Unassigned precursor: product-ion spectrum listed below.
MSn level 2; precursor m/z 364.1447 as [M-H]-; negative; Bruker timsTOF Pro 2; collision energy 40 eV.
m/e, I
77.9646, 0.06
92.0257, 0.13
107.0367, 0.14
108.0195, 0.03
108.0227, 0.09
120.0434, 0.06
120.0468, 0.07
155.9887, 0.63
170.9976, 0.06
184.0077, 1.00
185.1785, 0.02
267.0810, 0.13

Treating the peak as [M-H]- leaves a neutral of 364.1447 + 1.0073 = 365.1520 Da.
Formula: C16H23N5O3S, -0.5 ppm, RDBE 8 (one of 70 candidates at 10 ppm).
Annotated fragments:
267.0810 C12H15N2O3S-, loss of C4H7N3
184.0077 C7H6NO3S-, loss of C9H16N4
92.0257 C4H2N3-, loss of C12H20N2O3S
77.9646 NO2S-, loss of C16H22N4O
Fragments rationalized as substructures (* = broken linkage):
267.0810 *Oc1ccc(S(=O)(=O)NCC2CCCNC2)cc1
77.9646 *NS(*)(=O)=O
These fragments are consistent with 4-[(1-methyl-1H-1,2,4-triazol-5-yl)methoxy]-N-[(piperidin-3-yl)methyl]benzene-1-sulfonamide, C16H23N5O3S (Cn1ncnc1COc1ccc(S(=O)(=O)NCC2CCCNC2)cc1).
